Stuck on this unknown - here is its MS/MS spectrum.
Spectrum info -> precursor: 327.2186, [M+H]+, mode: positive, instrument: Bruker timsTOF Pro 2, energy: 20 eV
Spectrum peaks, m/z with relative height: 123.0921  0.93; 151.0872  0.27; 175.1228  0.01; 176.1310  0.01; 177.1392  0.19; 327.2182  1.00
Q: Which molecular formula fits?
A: C19H26N4O
Q: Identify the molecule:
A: 1-[3-(propan-2-yl)-1,2,3,4-tetrahydroquinoxalin-1-yl]-2-(1,3,5-trimethyl-1H-pyrazol-4-yl)ethan-1-one
Q: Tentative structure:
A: Cc1nn(C)c(C)c1CC(=O)N1CC(C(C)C)Nc2ccccc21
